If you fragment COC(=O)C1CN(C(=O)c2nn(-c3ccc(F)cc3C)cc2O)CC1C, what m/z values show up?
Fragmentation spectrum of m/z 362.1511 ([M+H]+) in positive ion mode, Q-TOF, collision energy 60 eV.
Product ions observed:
strong (>30%): 219.0569 [C11H8FN2O2+] 136.0560 109.0450 [C7H6F+]
medium (5-30%): 164.0511 146.0398 135.0478 112.0756 [C6H10NO+] 84.0808 [C5H10N+] 83.0492 [C5H7O+] 83.0292
weak (<5%): 116.0495 82.0647 [C5H8N+]
Collision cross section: 187.8
